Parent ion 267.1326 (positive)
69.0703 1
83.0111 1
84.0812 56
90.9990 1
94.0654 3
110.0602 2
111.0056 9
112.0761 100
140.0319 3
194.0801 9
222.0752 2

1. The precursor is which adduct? [M+H]+
2. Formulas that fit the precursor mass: C14H19FN2S (+0.1 ppm), C13H21ClF2O (+1.6 ppm), C8H19ClN6O2 (-1.8 ppm), C11H17F3N2O2 (+4.2 ppm), C9H22N4OS2 (+6.8 ppm); 14 CHNOPSFCl formulas within 10 ppm
3. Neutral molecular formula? C11H17F3N2O2
4. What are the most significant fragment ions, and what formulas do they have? 194.0801 C8H11F3NO+, 140.0319 C4H5F3NO+, 112.0761 C6H10NO+, 111.0056 C3H2F3O+, 94.0654 C6H8N+, 84.0812 C5H10N+
5. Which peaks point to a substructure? 84.0812 = tetrahydropyridinium (piperidine type)
6. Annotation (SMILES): CN(C)C(=O)C1CCCN(C(=O)CC(F)(F)F)C1
7. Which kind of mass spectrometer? Bruker timsTOF Pro 2
8. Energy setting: 40 eV
